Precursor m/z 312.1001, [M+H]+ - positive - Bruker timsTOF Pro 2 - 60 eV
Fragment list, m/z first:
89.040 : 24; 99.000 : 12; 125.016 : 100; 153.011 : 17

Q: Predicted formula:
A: C15H18ClNO4
Q: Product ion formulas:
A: 153.011 C8H6ClO+; 125.016 C7H6Cl+; 89.040 C7H5+
Q: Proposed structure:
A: c1cc(Cl)c(C)c(C(=O)NCC2(C(=O)O)CCOCC2)c1
